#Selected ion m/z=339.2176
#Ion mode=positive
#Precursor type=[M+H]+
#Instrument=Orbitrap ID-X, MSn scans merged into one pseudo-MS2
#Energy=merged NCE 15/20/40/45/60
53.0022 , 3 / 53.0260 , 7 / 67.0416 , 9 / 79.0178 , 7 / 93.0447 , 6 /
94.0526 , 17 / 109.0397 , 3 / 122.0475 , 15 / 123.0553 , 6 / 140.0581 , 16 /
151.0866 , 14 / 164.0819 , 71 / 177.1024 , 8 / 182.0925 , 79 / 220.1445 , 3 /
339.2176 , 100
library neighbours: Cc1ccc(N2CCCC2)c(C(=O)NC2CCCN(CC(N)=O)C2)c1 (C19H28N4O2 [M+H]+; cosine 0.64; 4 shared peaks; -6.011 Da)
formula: C20H26N4O
groups: amide, secondary amine, benzene ring, piperidine, pyrazole
smiles: CC1Cn2nc(C(=O)N3CCC(Cc4ccccc4)CC3)cc2CN1
